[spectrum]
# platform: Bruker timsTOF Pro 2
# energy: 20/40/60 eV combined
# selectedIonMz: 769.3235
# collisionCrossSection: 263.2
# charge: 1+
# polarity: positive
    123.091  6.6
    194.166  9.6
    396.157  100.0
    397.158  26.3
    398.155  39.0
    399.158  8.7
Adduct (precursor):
[2M+Na]+
Enter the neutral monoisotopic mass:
373.1669
From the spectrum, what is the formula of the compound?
C19H24ClN5O
Formula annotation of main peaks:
194.166 C11H20N3+, 123.091 C7H11N2+
Which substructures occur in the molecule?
tertiary amine, benzene ring, pyrazole, aryl chloride
Translate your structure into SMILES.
CCCN(Cc1ccn(C(C)C)n1)Cc1nnc(-c2ccccc2Cl)o1
